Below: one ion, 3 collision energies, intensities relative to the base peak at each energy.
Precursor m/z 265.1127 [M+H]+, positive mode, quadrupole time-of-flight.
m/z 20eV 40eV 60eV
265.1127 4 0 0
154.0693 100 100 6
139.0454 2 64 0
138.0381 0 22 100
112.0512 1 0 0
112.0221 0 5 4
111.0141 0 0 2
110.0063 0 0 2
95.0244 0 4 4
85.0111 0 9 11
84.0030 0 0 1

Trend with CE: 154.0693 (C8H12NS+) dominant early, 138.0381 (C7H8NS+) dominant late.
- Main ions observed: 154.0693 C8H12NS+; 139.0454 C7H9NS+; 138.0381 C7H8NS+
- Molecular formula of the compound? C12H16N4OS
- SMILES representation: CC(C)c1nc(C(C)NC(=O)c2cc[nH]n2)cs1
